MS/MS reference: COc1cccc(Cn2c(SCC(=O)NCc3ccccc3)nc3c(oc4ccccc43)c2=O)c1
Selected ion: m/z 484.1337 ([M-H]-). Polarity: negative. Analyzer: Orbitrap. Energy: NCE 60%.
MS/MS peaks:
# Abundant [over 30%]
230.014; 132.045; 102.034; 174.001
# Less abundant [5 to 30%]
72.975; 158.024; 321.087
